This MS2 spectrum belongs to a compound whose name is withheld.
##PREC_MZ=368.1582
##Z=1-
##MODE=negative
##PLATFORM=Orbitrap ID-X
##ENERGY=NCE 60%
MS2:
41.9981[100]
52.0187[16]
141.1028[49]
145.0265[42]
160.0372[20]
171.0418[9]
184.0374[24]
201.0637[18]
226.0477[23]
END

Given [M-H]-, one obtains M = 368.1582 + 1.0073 = 369.1655 Da.
Taking C18H22F3N3O2 from the 33 candidates at 5 ppm (-2.5 ppm error, RDBE 8).
Diagnostic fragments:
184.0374 C9H5F3N-, loss of C9H16N2O2
160.0372 C7H5F3N-, loss of C11H16N2O2
145.0265 C7H4F3-, loss of C11H17N3O2
141.1028 C7H13N2O-, loss of C11H8F3NO
41.9981 CNO-, loss of C17H21F3N2O; cyanate
Answer: N-{5-oxo-1-[3-(trifluoromethyl)phenyl]pyrrolidin-3-yl}-3-(pyrrolidin-3-yl)propanamide; C18H22F3N3O2; O=C(CCC1CCNC1)NC1CC(=O)N(c2cccc(C(F)(F)F)c2)C1
